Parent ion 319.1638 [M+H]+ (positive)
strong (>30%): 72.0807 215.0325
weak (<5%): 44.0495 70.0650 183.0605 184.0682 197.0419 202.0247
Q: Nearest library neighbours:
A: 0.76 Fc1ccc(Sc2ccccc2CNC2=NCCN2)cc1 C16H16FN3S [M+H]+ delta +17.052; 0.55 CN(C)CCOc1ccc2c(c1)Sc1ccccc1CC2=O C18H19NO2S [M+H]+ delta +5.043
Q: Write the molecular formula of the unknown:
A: C18H23FN2S
Q: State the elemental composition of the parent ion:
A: C18H24FN2S+
Q: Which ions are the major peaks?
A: 215.0325 C13H8FS+, 72.0807 C4H10N+, 70.0650 C4H8N+, 44.0495 C2H6N+
Q: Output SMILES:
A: CN(C)CCN(C)Cc1ccccc1Sc1ccccc1F
Q: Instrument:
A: Orbitrap ID-X
Q: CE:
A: NCE 60
